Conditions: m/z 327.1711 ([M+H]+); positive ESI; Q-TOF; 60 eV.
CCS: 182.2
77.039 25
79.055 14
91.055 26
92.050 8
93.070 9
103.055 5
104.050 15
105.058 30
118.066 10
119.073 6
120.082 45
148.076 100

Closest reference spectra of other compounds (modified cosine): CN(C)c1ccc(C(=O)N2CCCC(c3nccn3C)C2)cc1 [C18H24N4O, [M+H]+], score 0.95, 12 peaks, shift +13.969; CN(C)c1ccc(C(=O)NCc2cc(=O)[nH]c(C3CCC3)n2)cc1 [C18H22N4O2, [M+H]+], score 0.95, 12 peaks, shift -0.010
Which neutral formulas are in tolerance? C19H22N2O3 (+2.4 ppm), C17H19FN6 (-5.2 ppm), C12H19FN8O2 (+7.1 ppm); 40 CHNOPSFCl formulas within 10 ppm
Formula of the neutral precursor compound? C19H22N2O3
Class-specific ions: 91.055 = benzyl/tropylium; 77.039 = phenyl
In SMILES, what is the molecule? CN(C)c1ccc(C(=O)N2CCOC(c3cccc(O)c3)C2)cc1
